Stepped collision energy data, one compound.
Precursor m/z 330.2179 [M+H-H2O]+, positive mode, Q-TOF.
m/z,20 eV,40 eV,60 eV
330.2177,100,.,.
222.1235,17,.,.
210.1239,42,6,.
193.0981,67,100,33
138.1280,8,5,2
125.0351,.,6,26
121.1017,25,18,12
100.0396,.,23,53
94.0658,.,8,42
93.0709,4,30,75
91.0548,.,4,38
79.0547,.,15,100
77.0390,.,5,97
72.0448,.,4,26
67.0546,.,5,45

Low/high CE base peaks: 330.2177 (C19H28N3O2+) / 79.0547 (C6H7+).
1. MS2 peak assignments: 222.1235 C11H16N3O2+; 210.1239 C10H16N3O2+; 193.0981 C10H13N2O2+; 125.0351 C5H5N2O2+; 121.1017 C9H13+; 94.0658 C6H8N+; 93.0709 C7H9+; 91.0548 C7H7+
2. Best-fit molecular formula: C19H29N3O3
3. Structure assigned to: 1-(4a-hydroxy-decahydroisoquinolin-2-yl)-3-(5-cyclopentyl-1,3,4-oxadiazol-2-yl)propan-1-one
4. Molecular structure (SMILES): O=C(CCc1nnc(C2CCCC2)o1)N1CCC2(O)CCCCC2C1
